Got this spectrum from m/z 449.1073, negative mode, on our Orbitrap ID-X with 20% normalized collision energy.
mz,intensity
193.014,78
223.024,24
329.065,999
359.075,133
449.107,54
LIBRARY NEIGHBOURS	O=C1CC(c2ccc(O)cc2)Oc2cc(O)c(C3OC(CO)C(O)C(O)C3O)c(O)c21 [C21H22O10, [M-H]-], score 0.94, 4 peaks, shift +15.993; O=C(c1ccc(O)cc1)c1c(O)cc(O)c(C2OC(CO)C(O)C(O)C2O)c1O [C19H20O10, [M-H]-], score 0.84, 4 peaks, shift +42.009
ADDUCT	[M-H]-
CANDIDATE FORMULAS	C14H25ClF2N4O6S (-1.3 ppm), C20H21Cl2FN6O (+1.7 ppm), C21H22O11 (-3.6 ppm); 165 CHNOPSFCl formulas within 5 ppm
FORMULA	C21H22O11
FRAGMENTS	359.075 C18H15O8-; 329.065 C17H13O7-; 193.014 C9H5O5-
CLASS	Phenylpropanoids and polyketides > Flavonoids > Flavonoid glycosides
NP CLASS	Shikimates and Phenylpropanoids; Flavonoids
SMILES	O=C1CC(c2ccc(O)c(O)c2)Oc2cc(O)c(C3OC(CO)C(O)C(O)C3O)c(O)c21
NAME	2-(3,4-dihydroxyphenyl)-5,7-dihydroxy-6-[3,4,5-trihydroxy-6-(hydroxymethyl)oxan-2-yl]-2,3-dihydrochromen-4-one
REPORTED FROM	Aspalathus linearis
